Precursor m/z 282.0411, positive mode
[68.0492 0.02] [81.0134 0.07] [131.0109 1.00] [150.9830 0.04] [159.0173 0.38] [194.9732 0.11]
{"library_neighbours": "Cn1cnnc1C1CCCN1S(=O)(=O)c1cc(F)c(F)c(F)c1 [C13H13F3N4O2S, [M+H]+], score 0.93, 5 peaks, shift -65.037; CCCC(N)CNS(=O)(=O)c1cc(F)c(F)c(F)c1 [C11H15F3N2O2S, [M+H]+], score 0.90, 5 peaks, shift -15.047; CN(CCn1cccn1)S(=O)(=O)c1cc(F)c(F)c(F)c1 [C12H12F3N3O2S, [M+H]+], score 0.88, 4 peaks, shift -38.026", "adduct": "[M+H]+", "candidate_formulas": "C10H10F3NO3S (+1.7 ppm), C8H13ClN3O4P (+2.1 ppm), C7H10Cl2FN7 (-7.3 ppm), C10H5F2N5O3 (-7.9 ppm); 42 CHNOPSFCl formulas within 10 ppm", "formula": "C10H10F3NO3S", "precursor_ion": "C10H11F3NO3S+", "fragments": "194.9732 C6H2F3O2S+, 150.9830 C5H2F3S+, 131.0109 C6H2F3+", "name": "[1-(3,4,5-trifluorobenzenesulfonyl)azetidin-3-yl]methanol", "smiles": "c1(F)cc(S(=O)(=O)N2CC(CO)C2)cc(F)c1F", "instrument": "Bruker timsTOF Pro 2", "collision_energy": "40 eV", "ccs": "151.5"}
